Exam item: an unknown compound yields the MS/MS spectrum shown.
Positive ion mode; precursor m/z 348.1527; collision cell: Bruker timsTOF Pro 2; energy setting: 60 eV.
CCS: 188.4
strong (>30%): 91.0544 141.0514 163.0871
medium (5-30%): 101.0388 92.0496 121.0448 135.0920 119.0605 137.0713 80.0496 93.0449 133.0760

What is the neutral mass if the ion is [M+H]+? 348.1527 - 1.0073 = 347.1454 Da.
Neutral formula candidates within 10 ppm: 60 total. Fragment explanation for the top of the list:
C11H19F2N9S +0.6 ppm, 100%
C15H20F3N3O3 -0.7 ppm, 100%
C18H19F2N3O2 +2.6 ppm, 100%
C10H18FN9O4 -3.3 ppm, 100%
C18H19F2N3O2 and C11H19F2N9S tie on the fragments. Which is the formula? C18H19F2N3O2 (+2.6 ppm, RDBE 10).
Explaining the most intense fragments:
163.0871 C9H11N2O+, loss of C9H9F2NO
141.0514 C8H7F2+, loss of C10H13N3O2
137.0713 C7H9N2O+, loss of C11H11F2NO
135.0920 C8H11N2+, loss of C10H9F2NO2
121.0448 C8H6F+, loss of C10H14FN3O2
119.0605 C7H7N2+, loss of C11H13F2NO2
101.0388 C8H5+, loss of C10H15F2N3O2
91.0544 C7H7+, loss of C11H13F2N3O2; benzyl/tropylium
80.0496 C5H6N+, loss of C13H14F2N2O2
Matched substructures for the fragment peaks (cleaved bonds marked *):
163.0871 *c1cc(N2CCOCC2)ccn1
141.0514 *Cc1ccc(C(F)F)cc1
137.0713 *CNC(=O)c1cc(*)ccn1
91.0544 *Cc1ccc(*)cc1
Result: N-{[4-(difluoromethyl)phenyl]methyl}-4-(morpholin-4-yl)pyridine-2-carboxamide | C18H19F2N3O2 | O=C(NCc1ccc(C(F)F)cc1)c1cc(N2CCOCC2)ccn1
